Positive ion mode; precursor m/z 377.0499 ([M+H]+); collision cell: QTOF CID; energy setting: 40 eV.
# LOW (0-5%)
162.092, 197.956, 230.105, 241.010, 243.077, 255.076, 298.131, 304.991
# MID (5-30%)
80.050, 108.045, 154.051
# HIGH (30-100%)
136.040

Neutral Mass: 376.0423
Neutral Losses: Br (a bromine radical) to 298.131
Formula: C17H17BrN2O3
Smiles: CC1(C)CN(C(=O)c2coc(C3CC3)n2)c2ccc(Br)cc2O1
